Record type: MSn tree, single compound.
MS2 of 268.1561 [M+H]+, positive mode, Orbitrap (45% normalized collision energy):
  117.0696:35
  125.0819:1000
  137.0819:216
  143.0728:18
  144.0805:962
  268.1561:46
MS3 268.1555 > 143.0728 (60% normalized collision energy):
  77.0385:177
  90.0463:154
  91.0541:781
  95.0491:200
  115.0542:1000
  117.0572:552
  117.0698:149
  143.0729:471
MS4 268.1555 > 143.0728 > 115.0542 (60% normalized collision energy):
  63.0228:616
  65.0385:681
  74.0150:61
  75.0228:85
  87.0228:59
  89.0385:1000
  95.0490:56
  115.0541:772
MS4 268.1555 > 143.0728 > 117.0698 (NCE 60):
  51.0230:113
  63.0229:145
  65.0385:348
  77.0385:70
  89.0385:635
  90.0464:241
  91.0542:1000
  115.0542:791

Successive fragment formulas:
C15H18N5+ -(C5H9N4)-> C10H9N+ -(CH2N)-> C9H7+
C15H18N5+ -(C5H9N4)-> C10H9N+ -(CN)-> C9H9+
Which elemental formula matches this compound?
C15H17N5
Compound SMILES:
Cc1cc(N)nc(NCCc2c[nH]c3ccccc23)n1
